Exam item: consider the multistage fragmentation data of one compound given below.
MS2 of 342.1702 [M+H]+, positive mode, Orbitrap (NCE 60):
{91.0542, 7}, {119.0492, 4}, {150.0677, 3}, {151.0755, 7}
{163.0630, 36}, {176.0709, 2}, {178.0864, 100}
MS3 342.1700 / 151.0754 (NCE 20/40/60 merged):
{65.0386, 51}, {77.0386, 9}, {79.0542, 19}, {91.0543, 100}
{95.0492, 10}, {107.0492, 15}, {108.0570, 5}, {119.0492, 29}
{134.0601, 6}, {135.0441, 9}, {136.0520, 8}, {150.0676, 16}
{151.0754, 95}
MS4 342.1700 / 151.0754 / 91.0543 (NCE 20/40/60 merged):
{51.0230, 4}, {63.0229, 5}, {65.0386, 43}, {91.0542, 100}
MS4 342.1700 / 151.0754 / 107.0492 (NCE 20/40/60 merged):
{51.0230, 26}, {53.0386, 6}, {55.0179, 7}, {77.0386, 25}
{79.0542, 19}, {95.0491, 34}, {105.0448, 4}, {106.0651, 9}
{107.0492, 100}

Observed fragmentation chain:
C20H24NO4+, minus C11H13NO2 gives C9H11O2+, minus C2H4O2 gives C7H7+
C20H24NO4+, minus C11H13NO2 gives C9H11O2+, minus C2H4O gives C7H7O+
formula	C20H23NO4
class	Protoberberine alkaloids and derivatives
smiles	COc1cc2c(cc1O)CCN1Cc3c(ccc(OC)c3OC)CC21
name	(+)-Corypalmine
reported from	Annona leptopetala, Guatteria friesiana, Corydalis turtschaninovii, Corydalis nobilis and 10 more
